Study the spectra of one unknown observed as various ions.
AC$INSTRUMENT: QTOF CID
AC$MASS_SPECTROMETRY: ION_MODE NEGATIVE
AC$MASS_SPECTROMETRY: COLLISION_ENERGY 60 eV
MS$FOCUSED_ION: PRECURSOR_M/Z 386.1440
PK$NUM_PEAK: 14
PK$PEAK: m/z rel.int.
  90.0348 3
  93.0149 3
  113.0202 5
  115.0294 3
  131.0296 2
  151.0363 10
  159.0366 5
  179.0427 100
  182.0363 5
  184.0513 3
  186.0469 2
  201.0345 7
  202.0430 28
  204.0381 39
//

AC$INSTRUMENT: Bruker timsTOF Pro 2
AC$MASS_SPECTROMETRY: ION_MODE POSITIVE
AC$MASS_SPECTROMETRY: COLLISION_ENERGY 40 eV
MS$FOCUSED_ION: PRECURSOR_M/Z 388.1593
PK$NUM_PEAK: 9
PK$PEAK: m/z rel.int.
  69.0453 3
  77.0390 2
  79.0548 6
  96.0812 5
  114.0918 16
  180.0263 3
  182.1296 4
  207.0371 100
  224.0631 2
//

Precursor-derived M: 387.1513 from 386.1440 as [M-H]-; 387.1520 from 388.1593 as [M+H]+.
formula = C19H19F2N5O2
fragments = from the [M+H]+ precursor, 207.0371 C10H5F2N2O+, 114.0918 C6H12NO+, 96.0812 C6H10N+, 79.0548 C6H7+
smiles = O=C(NC1CC(Cn2cccn2)CC1O)c1c[nH]nc1-c1c(F)cccc1F
